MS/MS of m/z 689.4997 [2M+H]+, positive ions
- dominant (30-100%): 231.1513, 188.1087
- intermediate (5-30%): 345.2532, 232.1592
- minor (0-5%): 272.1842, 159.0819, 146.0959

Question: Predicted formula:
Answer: C21H32N2O2
Question: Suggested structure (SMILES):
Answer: CC1(C)CC(NCc2ccc(CN3CCCC3=O)cc2)CC(C)(C)O1
Question: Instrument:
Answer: Bruker timsTOF Pro 2
Question: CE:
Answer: 60 eV
Question: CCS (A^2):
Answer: 261.7
